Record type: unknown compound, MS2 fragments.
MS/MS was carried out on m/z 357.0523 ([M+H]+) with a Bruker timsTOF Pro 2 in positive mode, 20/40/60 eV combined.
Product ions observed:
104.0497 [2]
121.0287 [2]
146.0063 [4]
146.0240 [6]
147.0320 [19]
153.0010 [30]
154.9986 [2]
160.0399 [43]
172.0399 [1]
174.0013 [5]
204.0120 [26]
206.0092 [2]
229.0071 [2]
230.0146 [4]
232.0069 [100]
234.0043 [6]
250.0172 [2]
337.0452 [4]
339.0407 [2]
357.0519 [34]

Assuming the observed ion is [M+H]+, M is 357.0523 - 1.0073 = 356.0450 Da.
Taking C15H11F3N2O3S from the 163 candidates at 10 ppm (+2.2 ppm error, RDBE 10).
Candidate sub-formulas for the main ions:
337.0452 C15H11F2N2O3S+, loss of hydrogen fluoride (FH)
232.0069 C11H6NO3S+, loss of C4H6F3N
230.0146 C11H6N2O2S+, loss of C4H6F3O
174.0013 C9H4NOS+, loss of C6H8F3NO2
Cleaved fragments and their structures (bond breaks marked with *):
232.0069 *C(=O)c1csc(-c2ccc3c(c2)OCO3)n1
Identification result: rac-2-(1,3-dioxaindan-5-yl)-N-[(1R,2R)-2-(trifluoromethyl)cyclopropyl]-1,3-thiazole-4-carboxamide (C15H11F3N2O3S) with SMILES O=C(NC1CC1C(F)(F)F)c1csc(-c2ccc3c(c2)OCO3)n1.
